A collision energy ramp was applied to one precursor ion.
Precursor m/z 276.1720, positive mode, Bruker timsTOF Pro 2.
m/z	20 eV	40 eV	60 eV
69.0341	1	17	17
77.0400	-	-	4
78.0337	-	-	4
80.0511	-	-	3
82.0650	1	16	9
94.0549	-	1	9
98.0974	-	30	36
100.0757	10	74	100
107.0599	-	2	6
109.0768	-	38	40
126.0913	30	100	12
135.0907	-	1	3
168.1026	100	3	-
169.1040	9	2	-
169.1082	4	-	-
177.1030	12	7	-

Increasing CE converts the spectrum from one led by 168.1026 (C9H14NO2+) to one led by 100.0757 (C5H10NO+).
Which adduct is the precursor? [M+H]+. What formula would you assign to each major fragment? 177.1030 C10H13N2O+, 168.1026 C9H14NO2+, 126.0913 C7H12NO+, 109.0768 C6H9N2+, 100.0757 C5H10NO+, 98.0974 C6H12N+, 82.0650 C5H8N+, 69.0341 C4H5O+. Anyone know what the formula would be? C15H21N3O2. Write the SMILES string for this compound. CC(CC(=O)N(C)c1ccccn1)N1CCCCC1=O.
